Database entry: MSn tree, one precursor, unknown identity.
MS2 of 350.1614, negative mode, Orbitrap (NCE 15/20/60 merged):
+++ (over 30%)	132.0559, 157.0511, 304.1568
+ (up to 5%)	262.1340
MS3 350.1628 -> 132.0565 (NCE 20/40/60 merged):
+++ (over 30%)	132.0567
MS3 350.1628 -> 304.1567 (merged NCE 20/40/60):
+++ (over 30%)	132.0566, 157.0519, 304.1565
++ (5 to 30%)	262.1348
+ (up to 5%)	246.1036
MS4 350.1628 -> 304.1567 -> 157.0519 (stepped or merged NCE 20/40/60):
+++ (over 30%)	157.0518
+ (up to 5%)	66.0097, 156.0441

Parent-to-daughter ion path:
C19H20N5O2- -(C12H14N2O2)-> C7H6N3-
C19H20N5O2- -(CH2O2)-> C18H18N5- -(C10H13N)-> C8H5N4-
1. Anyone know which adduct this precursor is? [M+HCOO]-
2. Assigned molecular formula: C18H19N5
3. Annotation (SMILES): CC(C)c1ccc(C2N=C(N)Nc3nc4ccccc4n32)cc1
